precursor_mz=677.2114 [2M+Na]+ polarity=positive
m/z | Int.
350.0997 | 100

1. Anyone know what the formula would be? C18H17NO5
2. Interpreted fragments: 350.0997 C18H17NNaO5+
3. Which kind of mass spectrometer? Bruker timsTOF Pro 2
4. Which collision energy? 20 eV
5. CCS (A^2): 263.9
